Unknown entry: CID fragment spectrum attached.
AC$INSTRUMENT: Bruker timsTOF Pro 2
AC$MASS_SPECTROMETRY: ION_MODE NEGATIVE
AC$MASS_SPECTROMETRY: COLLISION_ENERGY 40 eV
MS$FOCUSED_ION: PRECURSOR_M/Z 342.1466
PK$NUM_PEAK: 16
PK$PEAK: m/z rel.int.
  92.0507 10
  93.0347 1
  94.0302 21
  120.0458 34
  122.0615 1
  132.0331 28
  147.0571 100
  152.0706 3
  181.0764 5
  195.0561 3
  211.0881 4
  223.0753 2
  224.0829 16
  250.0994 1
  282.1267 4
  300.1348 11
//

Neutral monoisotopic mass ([M-H]-): 342.1466 + 1.0073 = 343.1539 Da
Mass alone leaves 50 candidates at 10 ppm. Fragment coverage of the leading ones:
C18H21N3O4 +2.0 ppm, 100%
C16H26NO5P -2.9 ppm, 99%
C17H26ClNO4 -3.4 ppm, 100%
C16H18FN7O -5.3 ppm, 100%
C11H18FN9O3 +6.4 ppm, 100%
Tied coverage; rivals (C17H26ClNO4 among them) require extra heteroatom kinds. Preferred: C18H21N3O4, +2.0 ppm, RDBE 10.
With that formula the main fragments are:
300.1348 C16H18N3O3-, loss of ketene (C2H2O)
224.0829 C13H10N3O-, loss of C5H10O3
147.0571 C8H7N2O-, loss of C10H13NO3
132.0331 C7H4N2O-, loss of C11H16NO3
120.0458 C7H6NO-, loss of C11H14N2O3
94.0302 C5H4NO-, loss of C13H16N2O3
92.0507 C6H6N-, loss of C12H14N2O4
Identity: 1-(2-methoxyethyl)-N-[2-(N-methylacetamido)phenyl]-6-oxo-1,6-dihydropyridine-3-carboxamide, C18H21N3O4, structure COCCn1cc(C(=O)Nc2ccccc2N(C)C(C)=O)ccc1=O.
